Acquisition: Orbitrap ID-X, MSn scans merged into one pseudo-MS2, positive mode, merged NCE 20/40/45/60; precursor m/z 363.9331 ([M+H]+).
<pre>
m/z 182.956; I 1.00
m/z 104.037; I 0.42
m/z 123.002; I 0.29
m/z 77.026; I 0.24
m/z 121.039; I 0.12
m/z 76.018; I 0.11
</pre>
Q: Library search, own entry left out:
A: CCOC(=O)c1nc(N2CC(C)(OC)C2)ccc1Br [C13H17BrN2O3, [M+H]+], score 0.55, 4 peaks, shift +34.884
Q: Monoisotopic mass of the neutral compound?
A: 362.9248
Q: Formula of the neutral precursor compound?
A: C12H6BrN5S2
Q: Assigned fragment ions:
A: 77.026 C5H3N+, 76.018 C5H2N+
Q: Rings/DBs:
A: 12
Q: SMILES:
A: Brc1cncc(-c2nnc3sc(-c4cccs4)nn23)c1
